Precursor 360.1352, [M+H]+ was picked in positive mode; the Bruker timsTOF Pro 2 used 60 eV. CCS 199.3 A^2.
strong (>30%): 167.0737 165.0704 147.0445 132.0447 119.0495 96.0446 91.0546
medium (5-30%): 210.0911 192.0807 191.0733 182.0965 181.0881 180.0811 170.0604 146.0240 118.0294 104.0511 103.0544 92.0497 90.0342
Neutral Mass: 359.1270
Fragments: 192.0807 C14H10N+; 182.0965 C13H12N+; 147.0445 C9H7O2+; 132.0447 C8H6NO+; 119.0495 C8H7O+; 103.0544 C8H7+; 92.0497 C6H6N+; 91.0546 C7H7+
Formula: C21H17N3O3
Rdbe: 15
Smiles: O=C(Nc1ccncc1)c1cccc(NC(=O)C2Cc3ccccc3O2)c1
